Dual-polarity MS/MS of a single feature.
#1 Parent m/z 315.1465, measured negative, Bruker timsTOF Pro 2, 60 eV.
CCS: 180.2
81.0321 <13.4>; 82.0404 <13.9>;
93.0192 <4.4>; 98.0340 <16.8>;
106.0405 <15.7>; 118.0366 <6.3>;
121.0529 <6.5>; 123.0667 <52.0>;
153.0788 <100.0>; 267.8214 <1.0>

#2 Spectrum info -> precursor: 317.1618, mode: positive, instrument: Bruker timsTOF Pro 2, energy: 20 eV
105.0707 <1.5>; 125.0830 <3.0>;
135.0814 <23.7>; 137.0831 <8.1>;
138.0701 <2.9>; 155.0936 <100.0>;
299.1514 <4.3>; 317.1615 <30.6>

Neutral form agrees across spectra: 316.1538 from 315.1465 as [M-H]-, 316.1545 from 317.1618 as [M+H]+.
1. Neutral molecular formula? C16H20N4O3
2. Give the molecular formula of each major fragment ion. from the [M+H]+ precursor, 299.1514 C16H19N4O2+, 155.0936 C6H11N4O+, 137.0831 C6H9N4+, 135.0814 C9H11O+, 125.0830 C5H9N4+
3. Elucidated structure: COc1ccc(C)cc1CC(=O)NC1CCOC1c1ncn[nH]1
